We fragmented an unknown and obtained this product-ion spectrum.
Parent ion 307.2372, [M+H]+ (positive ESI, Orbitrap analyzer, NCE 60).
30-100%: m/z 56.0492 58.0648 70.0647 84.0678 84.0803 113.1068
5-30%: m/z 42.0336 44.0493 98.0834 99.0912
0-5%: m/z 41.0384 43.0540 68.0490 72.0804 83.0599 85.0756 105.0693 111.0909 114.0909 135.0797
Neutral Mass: 306.2307
Formula: C18H30N2O2
Groups: secondary amine, tertiary amine, benzene ring, piperazine
Smiles: C(COCCOc1cc(C)ccc1C(C)C)N1CCNCC1
